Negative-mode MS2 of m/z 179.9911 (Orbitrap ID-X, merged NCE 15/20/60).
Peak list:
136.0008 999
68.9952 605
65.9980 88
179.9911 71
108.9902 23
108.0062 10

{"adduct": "[M-H]-", "neutral_losses": "CO2 (carbon dioxide) to 136.0008", "formula": "C5H2F3NO3", "smiles": "O=C(O)c1coc(C(F)(F)F)n1"}
